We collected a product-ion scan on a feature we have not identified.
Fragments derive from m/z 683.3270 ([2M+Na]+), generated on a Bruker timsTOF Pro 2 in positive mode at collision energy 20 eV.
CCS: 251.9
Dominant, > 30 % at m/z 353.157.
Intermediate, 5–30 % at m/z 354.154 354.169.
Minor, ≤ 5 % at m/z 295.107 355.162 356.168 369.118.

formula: C17H22N4O3
name: N-[(2-ethoxypyridin-3-yl)methyl]-2-(3-methyl-1,2-oxazol-5-yl)pyrrolidine-1-carboxamide
smiles: CCOc1ncccc1CNC(=O)N1CCCC1c1cc(C)no1
